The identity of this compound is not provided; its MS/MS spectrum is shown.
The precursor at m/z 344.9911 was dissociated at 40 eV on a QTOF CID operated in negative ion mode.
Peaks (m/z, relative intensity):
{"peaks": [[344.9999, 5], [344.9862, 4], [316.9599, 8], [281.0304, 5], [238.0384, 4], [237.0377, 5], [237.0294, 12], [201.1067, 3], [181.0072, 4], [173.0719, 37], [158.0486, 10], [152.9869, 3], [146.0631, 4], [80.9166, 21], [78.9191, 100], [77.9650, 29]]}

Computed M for [M-H]-: 344.9911 + 1.0073 = 345.9984
Allowing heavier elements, C12H15BrN2O3S fits at -0.9 ppm (RDBE 6).
Explaining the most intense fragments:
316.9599 C10H10BrN2O3S-, loss of ethylene (C2H4)
181.0072 C7H5N2O2S-, loss of C5H9BrO
152.9869 C6H3NO2S-, loss of C6H11BrNO
78.9191 Br-, loss of C12H14N2O3S; bromide
77.9650 NO2S-, loss of C12H14BrNO
Fragmentation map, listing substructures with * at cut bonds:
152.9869 *c1ccc(*)c(S(N)(=O)=O)c1
77.9650 *S(N)(=O)=O
So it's c1(S(N)(=O)=O)cc(C(=O)N(C)C2CCC2)ccc1Br, which fits C12H15BrN2O3S.
